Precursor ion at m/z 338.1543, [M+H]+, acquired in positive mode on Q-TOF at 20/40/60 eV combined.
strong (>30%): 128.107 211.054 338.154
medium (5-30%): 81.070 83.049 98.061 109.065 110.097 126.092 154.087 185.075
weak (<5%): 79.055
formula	C16H23N3O3S
smiles	O=C(Nc1ncc(C2CCOCC2)s1)N1CCCC12CCOC2
